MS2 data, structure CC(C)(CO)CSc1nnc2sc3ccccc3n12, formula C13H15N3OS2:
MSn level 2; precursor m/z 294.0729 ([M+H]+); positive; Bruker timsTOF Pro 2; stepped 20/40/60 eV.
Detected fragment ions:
> 30 %: [149.017, 208.000 [C8H6N3S2+], 294.073 [C13H16N3OS2+]]
5–30 %: [105.045, 122.006, 150.025, 151.021, 209.997]
≤ 5 %: [96.003, 108.003, 123.014]
